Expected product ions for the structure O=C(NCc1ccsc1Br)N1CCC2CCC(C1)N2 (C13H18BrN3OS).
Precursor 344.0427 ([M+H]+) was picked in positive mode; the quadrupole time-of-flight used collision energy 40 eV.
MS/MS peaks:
(79.0548,4) C6H7+
(81.0704,10) C6H9+
(85.0401,4) C3H5N2O+
(93.0714,2) C7H9+
(95.0745,2) C6H9N+
(97.0402,9) C4H5N2O+
(99.0566,5) C4H7N2O+
(110.0970,11) C7H12N+
(111.0563,5) C5H7N2O+
(125.0708,6) C6H9N2O+
(127.1236,8) C7H15N2+
(153.1029,100) C8H13N2O+
(174.9218,22) C5H4BrS+
Collision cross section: 167.2
